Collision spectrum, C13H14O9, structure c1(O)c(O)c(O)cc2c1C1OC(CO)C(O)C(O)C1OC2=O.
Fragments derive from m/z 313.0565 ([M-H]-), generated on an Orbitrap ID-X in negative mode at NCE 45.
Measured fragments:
strong (>30%): 193.0145
medium (5-30%): 149.0246 151.0402 165.0195 207.0302 235.0254
weak (<5%): 179.0353
